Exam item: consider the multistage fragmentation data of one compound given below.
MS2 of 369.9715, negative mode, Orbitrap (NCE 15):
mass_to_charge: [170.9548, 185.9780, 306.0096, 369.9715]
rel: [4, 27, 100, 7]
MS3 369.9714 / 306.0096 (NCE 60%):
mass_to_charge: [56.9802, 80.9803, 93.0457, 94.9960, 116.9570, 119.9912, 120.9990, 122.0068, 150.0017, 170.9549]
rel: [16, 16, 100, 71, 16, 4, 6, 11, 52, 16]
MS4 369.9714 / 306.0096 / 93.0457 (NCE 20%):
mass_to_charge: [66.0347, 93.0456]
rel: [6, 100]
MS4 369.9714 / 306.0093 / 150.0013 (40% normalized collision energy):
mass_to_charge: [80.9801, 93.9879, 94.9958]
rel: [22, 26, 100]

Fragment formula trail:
C13H9ClN3O4S2-, minus O2S gives C13H9ClN3O2S-, minus C8H4ClNO2S gives C5H5N2-
C13H9ClN3O4S2-, minus O2S gives C13H9ClN3O2S-, minus C6H5ClN2O gives C7H4NOS-
Q: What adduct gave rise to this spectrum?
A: [M-H]-
Q: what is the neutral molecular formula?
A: C13H10ClN3O4S2
Q: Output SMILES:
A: OC1=C(C(=O)Nc2ccccn2)N(C)S(=O)(=O)c2cc(Cl)sc21
Q: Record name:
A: Lornoxicam
